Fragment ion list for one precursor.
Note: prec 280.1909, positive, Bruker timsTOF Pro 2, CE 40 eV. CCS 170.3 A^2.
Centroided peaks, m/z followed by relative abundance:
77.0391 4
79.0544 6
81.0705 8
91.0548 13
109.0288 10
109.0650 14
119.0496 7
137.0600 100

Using [M+H]+, the arithmetic 280.1909 - 1.0073 gives 279.1836 Da for M.
My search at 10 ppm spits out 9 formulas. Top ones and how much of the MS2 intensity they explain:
C16H25NO3 +0.6 ppm, 100%
C14H27F2NS +1.4 ppm, 5%
C10H26N5O2P +4.3 ppm, 8%
C14H22FN5 -8.2 ppm, 19%
C14H22FN5 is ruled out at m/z 137.0600, a fragment that C16H25NO3 explains as C8H9O2+.
The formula C16H25NO3 best accounts for the observed fragments, at +0.6 ppm and RDBE 5.
Main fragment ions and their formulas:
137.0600 C8H9O2+, loss of C8H17NO
109.0650 C7H9O+, loss of C9H17NO2
109.0288 C6H5O2+, loss of C10H21NO
91.0548 C7H7+, loss of C9H19NO3
81.0705 C6H9+, loss of C10H17NO3
ID: CC(C)c1ccoc1C(=O)NCC1(O)CCCC1(C)C  FORMULA: C16H25NO3
